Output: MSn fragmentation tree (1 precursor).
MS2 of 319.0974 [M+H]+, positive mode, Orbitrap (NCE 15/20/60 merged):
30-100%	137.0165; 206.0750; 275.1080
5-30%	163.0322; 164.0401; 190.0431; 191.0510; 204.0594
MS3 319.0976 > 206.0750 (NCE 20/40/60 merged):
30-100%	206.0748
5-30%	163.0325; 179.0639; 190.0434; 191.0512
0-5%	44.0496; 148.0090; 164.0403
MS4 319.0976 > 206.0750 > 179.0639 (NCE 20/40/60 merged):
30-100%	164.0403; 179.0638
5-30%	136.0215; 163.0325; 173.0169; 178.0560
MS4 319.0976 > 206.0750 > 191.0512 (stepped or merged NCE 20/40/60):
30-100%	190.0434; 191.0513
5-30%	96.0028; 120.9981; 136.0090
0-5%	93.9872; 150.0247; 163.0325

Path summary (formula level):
C13H15N6O2S+ -(C3H3N3O2)-> C10H12N3S+ -(CHN)-> C9H11N2S+
C13H15N6O2S+ -(C3H3N3O2)-> C10H12N3S+ -(CH3)-> C9H9N3S+
formula: C13H14N6O2S
smiles: CCc1cc2c(NCCn3cc(C(=O)O)nn3)ncnc2s1
